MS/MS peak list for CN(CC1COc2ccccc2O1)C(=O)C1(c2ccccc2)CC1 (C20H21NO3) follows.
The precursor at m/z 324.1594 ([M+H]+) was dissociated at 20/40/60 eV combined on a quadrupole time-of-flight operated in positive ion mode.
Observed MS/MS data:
(91.054, 235) C7H7+; (115.055, 362) C9H7+; (117.070, 999) C9H9+; (119.084, 23); (121.029, 33) C7H5O2+; (145.066, 237) C10H9O+; (147.045, 107) C9H7O2+; (178.087, 24) C10H12NO2+; (296.165, 30) C19H22NO2+; (324.160, 157) C20H22NO3+
